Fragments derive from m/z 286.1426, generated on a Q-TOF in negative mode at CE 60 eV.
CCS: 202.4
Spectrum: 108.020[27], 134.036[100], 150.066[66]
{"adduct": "[M-H]-", "fragments": "150.066 C7H8N3O-; 134.036 C6H4N3O-; 108.020 C4H2N3O-", "formula": "C13H17N7O", "rdbe": "9", "groups": "nitrile; urea; pyrazole", "smiles": "CC(C)c1cc(NC(=O)Nc2ccn(CCC#N)n2)[nH]n1"}
